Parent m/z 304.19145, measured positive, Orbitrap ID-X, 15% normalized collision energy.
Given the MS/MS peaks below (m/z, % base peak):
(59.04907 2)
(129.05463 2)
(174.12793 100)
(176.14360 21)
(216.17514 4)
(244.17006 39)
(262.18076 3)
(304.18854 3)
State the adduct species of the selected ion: [M+H]+
Deduce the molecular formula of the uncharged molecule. C18H25NO3
Please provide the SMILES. c1cccc(C2CCCCN(C(=O)C(C)(C)OC(C)=O)C2)c1
